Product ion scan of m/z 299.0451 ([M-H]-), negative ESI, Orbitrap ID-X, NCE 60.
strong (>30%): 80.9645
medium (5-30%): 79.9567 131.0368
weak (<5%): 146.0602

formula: C10H12N4O5S
precursor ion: C10H11N4O5S-
fragments: 131.0368 C6H3N4-, 79.9567 O3S-
rdbe: 7
class: Indoles and derivatives
groups: phenol; aniline nitrogen; sulfonic acid; urea; benzene ring
smiles: CN1c2cc(O)c(N=NC(N)=O)cc2CC1S(=O)(=O)O
name: Carbazochrome sulfonic acid
